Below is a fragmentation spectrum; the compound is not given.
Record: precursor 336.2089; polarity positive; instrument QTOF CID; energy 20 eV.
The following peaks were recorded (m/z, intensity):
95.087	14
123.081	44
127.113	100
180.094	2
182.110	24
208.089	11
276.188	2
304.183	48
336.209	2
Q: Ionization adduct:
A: [M+H]+
Q: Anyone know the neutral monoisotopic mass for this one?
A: 335.2009
Q: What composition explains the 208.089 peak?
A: C10H11FN3O+
Q: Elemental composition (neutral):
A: C18H26FN3O2
Q: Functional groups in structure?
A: amide; methoxy; pyridine; piperazine; aryl fluoride
Q: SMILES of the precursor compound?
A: c1(F)cccc(N2CCN(C(=O)C3(OC)CCCCCC3)CC2)n1
